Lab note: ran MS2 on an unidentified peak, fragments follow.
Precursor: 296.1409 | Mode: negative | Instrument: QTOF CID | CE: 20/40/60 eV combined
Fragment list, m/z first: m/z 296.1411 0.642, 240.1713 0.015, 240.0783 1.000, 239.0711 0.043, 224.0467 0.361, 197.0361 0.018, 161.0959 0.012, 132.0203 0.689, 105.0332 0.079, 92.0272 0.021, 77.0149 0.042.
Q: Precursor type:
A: [M-H]-
Q: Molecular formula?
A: C17H19N3O2
Q: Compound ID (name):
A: N-(1-tert-butyl-4-cyano-1H-pyrrol-2-yl)-3-methoxybenzamide
Q: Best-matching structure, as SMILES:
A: c1ccc(C(=O)Nc2cc(C#N)cn2C(C)(C)C)cc1OC
